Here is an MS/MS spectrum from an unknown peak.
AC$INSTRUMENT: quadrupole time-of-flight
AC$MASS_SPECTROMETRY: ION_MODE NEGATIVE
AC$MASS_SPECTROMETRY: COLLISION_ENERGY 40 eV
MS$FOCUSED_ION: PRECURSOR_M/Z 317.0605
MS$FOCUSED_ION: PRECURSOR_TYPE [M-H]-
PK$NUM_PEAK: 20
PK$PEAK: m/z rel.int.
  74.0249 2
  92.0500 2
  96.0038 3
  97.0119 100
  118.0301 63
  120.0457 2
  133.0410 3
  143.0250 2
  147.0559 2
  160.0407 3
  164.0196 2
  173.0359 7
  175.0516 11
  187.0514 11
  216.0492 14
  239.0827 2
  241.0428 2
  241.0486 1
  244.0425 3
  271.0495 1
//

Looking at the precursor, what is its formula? C15H13N2O4S-
What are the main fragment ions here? 216.0492 C12H10NOS-; 187.0514 C10H7N2O2-; 175.0516 C9H7N2O2-; 173.0359 C9H5N2O2-; 118.0301 C7H4NO-; 97.0119 C5H5S-
Neutral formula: C15H14N2O4S
Please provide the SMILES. Cc1csc(C(=O)Nc2ccc(C(=O)NCC(=O)O)cc2)c1
